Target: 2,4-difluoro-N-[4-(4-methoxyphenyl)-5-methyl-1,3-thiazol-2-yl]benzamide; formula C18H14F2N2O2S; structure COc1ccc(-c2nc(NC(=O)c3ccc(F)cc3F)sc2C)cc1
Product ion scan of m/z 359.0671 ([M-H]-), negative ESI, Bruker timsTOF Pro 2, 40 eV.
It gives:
       m/z  Intensity
---------------------
    93.014         38
   113.021         37
   161.016          3
   181.021        100
   323.029          6
CCS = 188.9
